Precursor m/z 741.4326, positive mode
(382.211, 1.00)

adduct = [2M+Na]+
formula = C20H29N3O3
fragments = 382.211 C20H29N3NaO3+
instrument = Bruker timsTOF Pro 2
collision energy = 20/40/60 eV combined
ccs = 272.7
